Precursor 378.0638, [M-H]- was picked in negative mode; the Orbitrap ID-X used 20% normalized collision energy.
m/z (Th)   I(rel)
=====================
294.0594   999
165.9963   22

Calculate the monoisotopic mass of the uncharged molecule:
379.0701
Molecular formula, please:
C21H17NO2S2
Major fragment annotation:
294.0594 C17H12NO2S-
How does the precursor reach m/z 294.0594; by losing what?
C4H4S
Key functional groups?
amide, alcohol, benzene ring, thiophene
Resolved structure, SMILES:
O=C(NCC(O)(c1ccsc1)c1cccs1)c1cccc2ccccc12
